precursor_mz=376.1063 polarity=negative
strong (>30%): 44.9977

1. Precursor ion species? [M+HCOO]-
2. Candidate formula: C15H14FN5O3
3. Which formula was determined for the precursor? C16H15FN5O5-
4. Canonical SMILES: Cc1c(N2C(=O)C3CC(O)CN3C2=O)nnn1-c1ccc(F)cc1
5. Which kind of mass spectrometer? Orbitrap ID-X
6. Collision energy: NCE 20%
